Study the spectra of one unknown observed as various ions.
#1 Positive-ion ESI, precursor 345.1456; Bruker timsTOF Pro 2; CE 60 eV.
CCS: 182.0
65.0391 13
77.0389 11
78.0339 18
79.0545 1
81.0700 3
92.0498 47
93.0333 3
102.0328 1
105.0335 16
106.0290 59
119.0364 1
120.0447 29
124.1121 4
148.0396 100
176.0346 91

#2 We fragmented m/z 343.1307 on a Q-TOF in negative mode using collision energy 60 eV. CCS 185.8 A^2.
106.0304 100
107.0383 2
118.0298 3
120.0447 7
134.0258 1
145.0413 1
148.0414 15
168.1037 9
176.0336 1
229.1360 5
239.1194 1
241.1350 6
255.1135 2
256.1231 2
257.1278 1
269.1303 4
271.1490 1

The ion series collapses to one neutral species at 344.1383 from 345.1456 as [M+H]+, 344.1380 from 343.1307 as [M-H]-.
Which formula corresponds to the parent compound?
C18H20N2O5
Write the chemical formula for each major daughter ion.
from the [M-H]- precursor, 241.1350 C15H17N2O-, 168.1037 C9H14NO2-, 148.0414 C8H6NO2-, 120.0447 C7H6NO-, 106.0304 C6H4NO-
Output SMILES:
O=C1COc2cc(C(=O)N3C(C(=O)O)CC4CCCCC43)ccc2N1
Name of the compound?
1-(3-oxo-3,4-dihydro-2H-1,4-benzoxazine-7-carbonyl)-octahydro-1H-indole-2-carboxylic acid
